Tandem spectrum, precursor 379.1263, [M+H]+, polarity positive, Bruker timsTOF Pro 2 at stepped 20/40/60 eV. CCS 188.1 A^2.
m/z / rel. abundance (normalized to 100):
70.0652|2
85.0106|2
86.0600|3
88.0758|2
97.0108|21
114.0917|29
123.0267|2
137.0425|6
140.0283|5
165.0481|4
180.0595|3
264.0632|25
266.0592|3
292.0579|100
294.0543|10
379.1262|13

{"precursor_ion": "C17H23N4O2S2+", "neutral_losses": "C4H9NO (morpholine) to 292.0579", "formula": "C17H22N4O2S2", "rdbe": "9", "smiles": "CC(Sc1nnc(Cc2cccs2)n1C1CC1)C(=O)N1CCOCC1"}
